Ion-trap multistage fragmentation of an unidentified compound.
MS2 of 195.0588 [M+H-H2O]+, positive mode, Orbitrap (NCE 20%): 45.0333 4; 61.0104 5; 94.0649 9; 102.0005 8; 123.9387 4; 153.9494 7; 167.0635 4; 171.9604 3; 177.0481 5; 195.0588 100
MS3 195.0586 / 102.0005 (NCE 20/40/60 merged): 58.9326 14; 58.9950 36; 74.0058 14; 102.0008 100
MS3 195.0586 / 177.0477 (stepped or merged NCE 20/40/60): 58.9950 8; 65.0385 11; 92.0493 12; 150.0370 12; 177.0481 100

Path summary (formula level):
C9H11N2OS+, minus H2O gives C9H9N2S+
FORMULA: C9H12N2O2S
SMILES: O=C(O)C1CCCN(c2nccs2)C1
